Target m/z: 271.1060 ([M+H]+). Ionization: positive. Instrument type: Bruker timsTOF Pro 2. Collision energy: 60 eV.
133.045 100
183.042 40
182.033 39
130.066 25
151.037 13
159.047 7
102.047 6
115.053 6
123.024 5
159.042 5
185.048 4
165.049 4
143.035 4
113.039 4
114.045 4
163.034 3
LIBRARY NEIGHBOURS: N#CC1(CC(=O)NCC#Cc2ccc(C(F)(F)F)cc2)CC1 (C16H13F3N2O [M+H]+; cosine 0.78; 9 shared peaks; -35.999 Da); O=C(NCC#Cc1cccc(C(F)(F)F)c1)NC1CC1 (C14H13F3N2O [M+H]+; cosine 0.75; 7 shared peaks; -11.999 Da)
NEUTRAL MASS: 270.0980
CANDIDATE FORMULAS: C13H13F3N2O (+2.7 ppm), C7H18N4O5S (-4.0 ppm), C13H16F2N2S (-5.6 ppm), C10H20ClFN2OS (+6.8 ppm); 30 CHNOPSFCl formulas within 10 ppm
FORMULA: C13H13F3N2O
SMILES: CCNC(=O)NCC#Cc1cccc(C(F)(F)F)c1
